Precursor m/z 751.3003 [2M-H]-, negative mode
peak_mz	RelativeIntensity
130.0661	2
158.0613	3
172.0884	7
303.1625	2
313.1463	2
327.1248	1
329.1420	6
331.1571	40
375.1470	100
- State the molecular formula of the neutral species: C21H20N4O3
- Assigned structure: Cc1nc(C)n(-c2ccc(C(=O)N3Cc4ccccc4CC3C(=O)O)cc2)n1
- Instrument: Bruker timsTOF Pro 2
- Collision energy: stepped 20/40/60 eV
- CCS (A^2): 272.3
